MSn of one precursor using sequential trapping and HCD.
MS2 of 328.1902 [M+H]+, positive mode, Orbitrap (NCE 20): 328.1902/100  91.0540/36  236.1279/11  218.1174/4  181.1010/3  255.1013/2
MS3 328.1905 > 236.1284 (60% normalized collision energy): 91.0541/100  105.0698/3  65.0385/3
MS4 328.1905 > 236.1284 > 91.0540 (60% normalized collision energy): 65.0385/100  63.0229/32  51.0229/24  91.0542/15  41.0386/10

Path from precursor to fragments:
C20H26NO3+ -(C7H8)-> C13H18NO3+ -(C6H11NO3)-> C7H7+
So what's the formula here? C20H25NO3
Structure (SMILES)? OCC1CN(Cc2ccccc2)CC(COCc2ccccc2)O1
Substance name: ((2R,6S)-4-benzyl-6-(benzyloxymethyl)morpholin-2-yl)methanol
